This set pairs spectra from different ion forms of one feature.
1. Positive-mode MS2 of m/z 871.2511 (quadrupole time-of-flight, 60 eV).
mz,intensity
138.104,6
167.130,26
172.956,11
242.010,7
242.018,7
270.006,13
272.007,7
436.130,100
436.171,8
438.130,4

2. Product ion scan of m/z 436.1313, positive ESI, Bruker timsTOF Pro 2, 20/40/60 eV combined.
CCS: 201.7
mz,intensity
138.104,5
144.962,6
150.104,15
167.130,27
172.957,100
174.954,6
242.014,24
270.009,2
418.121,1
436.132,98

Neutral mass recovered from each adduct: 435.1219 from 871.2511 as [2M+H]+, 435.1240 from 436.1313 as [M+H]+.
Formula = C20H23Cl2N5O2
Fragments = from the [2M+H]+ precursor, 436.130 C20H24Cl2N5O2+, 172.956 C7H3Cl2O+, 167.130 C8H15N4+, 138.104 C7H12N3+
Smiles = O=C(NCc1nnc2n1CCCCC2)C1CCCN1C(=O)c1cc(Cl)ccc1Cl
